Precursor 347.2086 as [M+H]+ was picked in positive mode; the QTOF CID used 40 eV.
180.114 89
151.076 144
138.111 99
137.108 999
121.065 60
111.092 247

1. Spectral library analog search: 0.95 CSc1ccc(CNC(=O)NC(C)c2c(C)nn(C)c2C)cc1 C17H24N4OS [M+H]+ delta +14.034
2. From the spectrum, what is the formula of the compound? C18H26N4O3
3. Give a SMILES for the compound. COc1ccc(CNC(=O)NC(C)c2c(C)nn(C)c2C)c(OC)c1
4. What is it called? 1-[(2,4-dimethoxyphenyl)methyl]-3-[1-(1,3,5-trimethyl-1H-pyrazol-4-yl)ethyl]urea
